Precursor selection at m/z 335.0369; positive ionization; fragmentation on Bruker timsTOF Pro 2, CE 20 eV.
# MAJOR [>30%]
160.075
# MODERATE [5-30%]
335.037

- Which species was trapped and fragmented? [M+H]+
- What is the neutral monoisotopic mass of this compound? 334.0291
- MolecularFormula: C14H11ClN4O2S
- What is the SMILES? O=S(=O)(Nc1cccnc1-n1cccn1)c1ccccc1Cl
